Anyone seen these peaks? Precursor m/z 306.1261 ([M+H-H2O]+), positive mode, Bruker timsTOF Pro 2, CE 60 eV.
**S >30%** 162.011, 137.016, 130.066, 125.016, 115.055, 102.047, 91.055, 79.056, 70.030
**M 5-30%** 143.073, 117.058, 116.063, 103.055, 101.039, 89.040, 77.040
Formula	C17H22ClNO3
Precursor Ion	C17H21ClNO2+
Smiles	N1(C(=O)CC(C)(O)C2CC2)CCOC(c2ccc(Cl)cc2)C1
